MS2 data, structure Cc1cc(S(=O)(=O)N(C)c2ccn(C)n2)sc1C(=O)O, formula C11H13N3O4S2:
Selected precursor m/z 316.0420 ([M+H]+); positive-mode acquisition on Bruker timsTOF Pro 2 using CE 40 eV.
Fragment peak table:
high [above 30% of base peak]: 110.072 [C5H8N3+], 111.080
mid [5-30%]: 83.061 [C4H7N2+], 125.007 [C6H5OS+], 82.053 [C4H6N2+], 96.056 [C4H6N3+], 81.045 [C4H5N2+], 95.061 [C5H7N2+]
low [below 5%]: 93.046 [C5H5N2+]
